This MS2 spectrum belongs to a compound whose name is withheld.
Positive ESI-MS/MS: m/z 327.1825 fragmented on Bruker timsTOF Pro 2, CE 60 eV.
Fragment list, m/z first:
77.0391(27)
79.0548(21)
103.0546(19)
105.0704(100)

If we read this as [M+H]+, the neutral should be 327.1825 - 1.0073 = 326.1752 Da.
How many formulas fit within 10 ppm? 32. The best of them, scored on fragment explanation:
C18H22N4O2 +2.9 ppm, 100%
C17H26O6 +7.0 ppm, 100%
C23H22N2 -9.4 ppm, 100%
The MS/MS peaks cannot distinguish C18H22N4O2 from C17H26O6. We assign C18H22N4O2 (+2.9 ppm error, RDBE 10).
With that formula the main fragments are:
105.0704 C8H9+, loss of C10H14N4O2
103.0546 C8H7+, loss of C10H16N4O2
79.0548 C6H7+, loss of C12H16N4O2
77.0391 C6H5+, loss of C12H18N4O2; phenyl
Fragment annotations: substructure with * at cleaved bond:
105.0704 *Cc1ccccc1C
103.0546 *Cc1ccccc1C
79.0548 *c1ccccc1*
77.0391 *c1ccccc1*
Note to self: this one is Cc1ccccc1CNC(=O)Cc1noc(C23CCC2CNC3)n1, C18H22N4O2.
